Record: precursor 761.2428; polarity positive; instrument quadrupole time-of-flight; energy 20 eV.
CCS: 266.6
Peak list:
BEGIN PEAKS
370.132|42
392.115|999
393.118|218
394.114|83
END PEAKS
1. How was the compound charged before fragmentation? [2M+Na]+
2. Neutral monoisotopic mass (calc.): 369.1259
3. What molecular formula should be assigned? C18H19N5O2S
